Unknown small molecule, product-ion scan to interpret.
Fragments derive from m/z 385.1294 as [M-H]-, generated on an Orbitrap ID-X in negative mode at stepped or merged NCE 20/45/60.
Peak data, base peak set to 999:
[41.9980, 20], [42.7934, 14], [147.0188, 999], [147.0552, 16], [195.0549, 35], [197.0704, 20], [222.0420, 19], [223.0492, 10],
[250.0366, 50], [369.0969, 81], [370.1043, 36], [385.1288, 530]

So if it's [M-H]-, the molecule itself is 385.1294 + 1.0073 = 386.1367 Da.
5 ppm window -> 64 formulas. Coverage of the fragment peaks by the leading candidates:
C18H22F3N2O2P -1.1 ppm, 94%
C14H22N6O5S -1.5 ppm, 92%
C19H22ClF3N2O -1.6 ppm, 95%
C12H16F2N10O3 -2.1 ppm, 99%
C22H18N4O3 -3.1 ppm, 99%
Equal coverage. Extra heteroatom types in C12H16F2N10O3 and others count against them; C22H18N4O3 stands (-3.1 ppm, RDBE 16).
Assign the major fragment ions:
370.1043 C21H14N4O3-, loss of a methyl radical (CH3)
369.0969 C21H13N4O3-, loss of CH4
250.0366 C14H6N2O3-, loss of C8H11N2
195.0549 C12H7N2O-, loss of C10H10N2O2
147.0188 C7H3N2O2-, loss of C15H14N2O
Observed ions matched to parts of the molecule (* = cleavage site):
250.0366 *C(=O)c1cccc(N2C(=O)c3cccnc3C2=O)c1
147.0188 *N1C(=O)c2cccnc2C1=O
Name: N-[4-(dimethylamino)phenyl]-3-(5,7-dioxo-5,7-dihydro-6H-pyrrolo[3,4-b]pyridin-6-yl)benzamide; Formula: C22H18N4O3; SMILES: CN(C)c1ccc(NC(=O)c2cccc(N3C(=O)c4cccnc4C3=O)c2)cc1
